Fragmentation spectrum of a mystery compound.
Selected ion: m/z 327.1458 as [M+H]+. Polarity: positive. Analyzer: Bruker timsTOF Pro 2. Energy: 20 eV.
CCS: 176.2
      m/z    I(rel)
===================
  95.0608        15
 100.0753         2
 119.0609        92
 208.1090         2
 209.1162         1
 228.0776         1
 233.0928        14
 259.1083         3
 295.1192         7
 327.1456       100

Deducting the [M+H]+ adduct from the precursor gives 327.1458 - 1.0073 = 326.1385 Da.
Candidates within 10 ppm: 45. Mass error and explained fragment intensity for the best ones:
C10H18N10OS -0.2 ppm, 100%
C17H18N4O3 +1.9 ppm, 100%
C12H19ClN8O +4.6 ppm, 100%
C11H19N8O2P +5.1 ppm, 100%
C10H15FN10O2 +6.7 ppm, 100%
Tie-break: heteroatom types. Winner C17H18N4O3 (+1.9 ppm, RDBE 11); runner-up C10H18N10OS needs more element kinds.
Interpreting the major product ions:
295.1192 C16H15N4O2+, loss of methanol (CH4O)
233.0928 C12H13N2O3+, loss of C5H6N2
119.0609 C7H7N2+, loss of C10H12N2O3
95.0608 C5H7N2+, loss of C12H12N2O3
Identity: 4-{2-[(2S,4R)-2-(1H-imidazol-2-yl)-4-methoxypyrrolidin-1-yl]-2-oxoethoxy}benzonitrile, C17H18N4O3, structure COC1CC(c2ncc[nH]2)N(C(=O)COc2ccc(C#N)cc2)C1.
